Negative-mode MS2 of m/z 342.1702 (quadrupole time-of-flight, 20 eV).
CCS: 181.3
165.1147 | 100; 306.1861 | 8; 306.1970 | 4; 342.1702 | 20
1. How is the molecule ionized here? [M+Cl]-
2. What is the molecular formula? C15H25N5O2
3. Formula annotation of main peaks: 165.1147 C8H13N4-
4. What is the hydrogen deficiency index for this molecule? 6
5. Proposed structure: COC1(CNC(=O)N2CCN(C)C(c3ncc[nH]3)C2)CCC1
